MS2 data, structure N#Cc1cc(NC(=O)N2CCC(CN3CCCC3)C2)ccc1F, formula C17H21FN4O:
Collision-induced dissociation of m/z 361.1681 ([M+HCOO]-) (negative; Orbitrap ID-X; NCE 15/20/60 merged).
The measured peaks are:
{"msms": {"41.9983": [8, "CNO-"],"44.9979": 10,"135.0367": [14, "C7H4FN2-"],"154.0622": 12,"161.0160": [64, "C8H2FN2O-"],"315.1635": [100, "C17H20FN4O-"]}}
